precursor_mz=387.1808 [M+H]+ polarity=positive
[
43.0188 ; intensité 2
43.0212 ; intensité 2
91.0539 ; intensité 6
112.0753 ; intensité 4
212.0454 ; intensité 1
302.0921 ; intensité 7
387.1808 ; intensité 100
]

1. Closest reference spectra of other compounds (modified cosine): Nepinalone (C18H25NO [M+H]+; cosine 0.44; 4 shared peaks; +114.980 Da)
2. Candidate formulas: C23H22N4O2 (-1.9 ppm), C16H19FN10O (+2.0 ppm), C14H31ClN4O4S (-5.0 ppm); 49 CHNOPSFCl formulas within 5 ppm
3. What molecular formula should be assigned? C23H22N4O2
4. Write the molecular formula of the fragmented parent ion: C23H23N4O2+
5. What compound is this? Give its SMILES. C1CCN(C(=O)c2ccc3c(c2)n(Cc2ccccc2)c(=O)c2ccnn23)CC1
6. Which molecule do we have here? 5-BENZYL-7-(PIPERIDINE-1-CARBONYL)-4H,5H-PYRAZOLO[1,5-A]QUINOXALIN-4-ONE
7. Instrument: Orbitrap ID-X
8. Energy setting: 20% (normalized)
